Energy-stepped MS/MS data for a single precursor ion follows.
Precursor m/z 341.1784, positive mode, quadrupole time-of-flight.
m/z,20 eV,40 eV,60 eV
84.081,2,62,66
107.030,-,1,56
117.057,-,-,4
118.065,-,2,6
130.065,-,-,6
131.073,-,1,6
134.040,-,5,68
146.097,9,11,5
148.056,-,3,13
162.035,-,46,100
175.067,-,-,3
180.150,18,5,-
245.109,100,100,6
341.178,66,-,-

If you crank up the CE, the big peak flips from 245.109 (C14H14FN2O+) to 162.035 (C9H5FNO+).
adduct: [M+H]+
fragments: 245.109 C14H14FN2O+, 162.035 C9H5FNO+, 146.097 C10H12N+, 134.040 C8H5FN+, 84.081 C5H10N+
formula: C19H21FN4O
name: 2-{2-[(3,5-dimethyl-1H-pyrazol-1-yl)methyl]pyrrolidine-1-carbonyl}-5-fluoro-1H-indole
smiles: Cc1cc(C)n(CC2CCCN2C(=O)c2cc3cc(F)ccc3[nH]2)n1
